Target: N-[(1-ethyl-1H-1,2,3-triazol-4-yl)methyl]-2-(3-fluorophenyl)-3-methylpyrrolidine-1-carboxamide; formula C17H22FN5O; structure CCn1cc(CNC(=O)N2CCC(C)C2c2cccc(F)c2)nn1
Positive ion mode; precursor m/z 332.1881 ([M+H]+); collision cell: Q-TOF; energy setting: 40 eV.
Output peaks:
DOMINANT (>30%) at m/z 109.0453 / 135.0610 / 163.0919 / 178.1032.
INTERMEDIATE (5-30%) at m/z 82.0659 / 123.0611 / 148.0688 / 149.0764 / 153.0776 / 161.0769 / 164.0910 / 180.1190 / 206.0980.
MINOR (<5%) at m/z 110.0722 / 115.0548 / 121.0458 / 133.0454 / 143.0859 / 163.0560 / 177.0719.
CCS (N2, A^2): 179.9
